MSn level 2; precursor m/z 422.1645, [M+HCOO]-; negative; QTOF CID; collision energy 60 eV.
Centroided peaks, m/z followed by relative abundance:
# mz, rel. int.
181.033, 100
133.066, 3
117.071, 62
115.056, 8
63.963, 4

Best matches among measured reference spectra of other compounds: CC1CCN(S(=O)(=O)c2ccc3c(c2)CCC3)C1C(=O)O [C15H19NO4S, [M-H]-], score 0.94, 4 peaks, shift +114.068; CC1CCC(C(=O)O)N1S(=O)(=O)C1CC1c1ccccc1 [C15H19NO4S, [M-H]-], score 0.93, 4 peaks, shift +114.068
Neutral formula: C20H27NO4S
Annotated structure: O1CCC(NC(=O)C2CCS(=O)(=O)c3ccccc32)CC12CCCCC2
